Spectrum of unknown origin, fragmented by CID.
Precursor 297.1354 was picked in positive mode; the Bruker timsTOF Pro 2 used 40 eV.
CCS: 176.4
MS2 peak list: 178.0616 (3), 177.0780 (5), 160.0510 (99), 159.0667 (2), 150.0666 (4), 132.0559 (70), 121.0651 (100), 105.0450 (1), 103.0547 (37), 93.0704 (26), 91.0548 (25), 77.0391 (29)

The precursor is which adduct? [M+H]+. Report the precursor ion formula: C16H17N4O2+. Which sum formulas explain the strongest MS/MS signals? 160.0510 C8H6N3O+; 132.0559 C7H6N3+; 121.0651 C8H9O+. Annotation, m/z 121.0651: C8H9O+. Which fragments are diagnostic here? 91.0548 = benzyl/tropylium, 77.0391 = phenyl. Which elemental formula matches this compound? C16H16N4O2. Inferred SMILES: CC(NC(=O)c1ccnc2c1ncn2C)c1cccc(O)c1.
